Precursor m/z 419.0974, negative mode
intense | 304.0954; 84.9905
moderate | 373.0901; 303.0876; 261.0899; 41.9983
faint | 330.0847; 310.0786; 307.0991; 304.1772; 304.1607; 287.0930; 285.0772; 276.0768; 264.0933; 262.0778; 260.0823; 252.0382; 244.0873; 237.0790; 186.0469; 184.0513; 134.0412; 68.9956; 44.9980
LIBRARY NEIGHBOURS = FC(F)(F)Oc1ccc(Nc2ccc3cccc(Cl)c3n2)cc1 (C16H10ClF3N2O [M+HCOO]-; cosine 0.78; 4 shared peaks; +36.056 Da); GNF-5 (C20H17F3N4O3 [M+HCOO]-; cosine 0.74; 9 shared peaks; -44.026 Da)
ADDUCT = [M+HCOO]-
CANDIDATE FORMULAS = C18H13F3N4O2 (+0.4 ppm), C11H22N2O10S (-0.9 ppm), C10H17F3N6O4S (+2.1 ppm); 73 CHNOPSFCl formulas within 5 ppm
FORMULA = C18H13F3N4O2
FRAGMENTS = 373.0901 C18H12F3N4O2-; 330.0847 C17H11F3N3O-; 303.0876 C17H11N4O2-; 287.0930 C17H11N4O-; 84.9905 CF3O-; 41.9983 CNO-
DIAGNOSTIC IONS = 41.9983 = cyanate
CLASS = Pyrimidines and pyrimidine derivatives
GROUPS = amide, aniline nitrogen, benzene ring, pyrimidine, trifluoromethyl
NAME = GNF-2
SMILES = NC(=O)c1cccc(-c2cc(Nc3ccc(OC(F)(F)F)cc3)ncn2)c1
INSTRUMENT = Orbitrap ID-X
COLLISION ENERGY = 60% (normalized)
